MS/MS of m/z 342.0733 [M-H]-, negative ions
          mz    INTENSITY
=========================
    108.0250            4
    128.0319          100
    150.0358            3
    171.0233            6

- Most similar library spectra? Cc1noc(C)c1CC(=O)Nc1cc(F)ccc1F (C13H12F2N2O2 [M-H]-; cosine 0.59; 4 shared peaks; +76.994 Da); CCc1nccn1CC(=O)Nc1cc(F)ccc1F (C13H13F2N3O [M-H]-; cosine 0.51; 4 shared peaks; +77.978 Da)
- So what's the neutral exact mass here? 343.0802
- Formula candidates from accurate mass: C14H15F2N3O3S (+1.0 ppm), C19H12F3NO2 (-4.2 ppm), C15H14N5O3P (-8.3 ppm); 91 CHNOPSFCl formulas within 10 ppm
- Neutral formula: C14H15F2N3O3S
- Label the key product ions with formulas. 171.0233 C6H7N2O2S-; 128.0319 C6H4F2N-; 108.0250 C6H3FN-
- In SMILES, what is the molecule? CC(C)c1noc(CS(=O)CC(=O)Nc2cc(F)ccc2F)n1
- MS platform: Bruker timsTOF Pro 2
- Which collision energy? 40 eV
- Collision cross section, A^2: 178.9
